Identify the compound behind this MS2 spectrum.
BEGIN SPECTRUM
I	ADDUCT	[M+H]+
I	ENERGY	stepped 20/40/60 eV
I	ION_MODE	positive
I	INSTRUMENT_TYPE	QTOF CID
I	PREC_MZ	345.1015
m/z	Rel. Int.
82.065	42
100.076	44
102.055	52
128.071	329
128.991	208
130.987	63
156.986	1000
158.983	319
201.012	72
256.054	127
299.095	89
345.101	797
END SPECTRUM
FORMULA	C15H18ClFN2O4
SMILES	CN(CC(=O)O)CC1CN(C(=O)c2ccc(Cl)cc2F)CCO1
NAME	2-({[4-(4-chloro-2-fluorobenzoyl)morpholin-2-yl]methyl}(methyl)amino)acetic acid
